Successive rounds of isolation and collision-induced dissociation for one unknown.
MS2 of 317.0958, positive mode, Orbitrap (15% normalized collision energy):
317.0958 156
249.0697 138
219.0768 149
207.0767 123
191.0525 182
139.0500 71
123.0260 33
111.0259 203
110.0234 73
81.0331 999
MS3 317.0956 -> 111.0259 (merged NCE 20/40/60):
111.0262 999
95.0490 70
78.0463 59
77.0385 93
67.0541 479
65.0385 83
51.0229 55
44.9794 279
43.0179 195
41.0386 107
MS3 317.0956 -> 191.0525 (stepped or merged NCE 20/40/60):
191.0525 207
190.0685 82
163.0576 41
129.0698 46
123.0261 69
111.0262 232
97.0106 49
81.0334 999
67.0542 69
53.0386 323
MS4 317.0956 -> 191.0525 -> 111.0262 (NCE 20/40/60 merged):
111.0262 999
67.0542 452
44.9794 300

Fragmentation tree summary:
C16H17N2O3S+ -(C10H10N2O3)-> C6H7S+
C16H17N2O3S+ -(C5H6N2O2)-> C11H11OS+ -(C5H4O)-> C6H7S+
1. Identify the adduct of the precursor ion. [M+H]+
2. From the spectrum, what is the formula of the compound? C16H16N2O3S
3. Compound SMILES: Cc1oncc1C(=O)N(CCc1cccs1)Cc1ccoc1
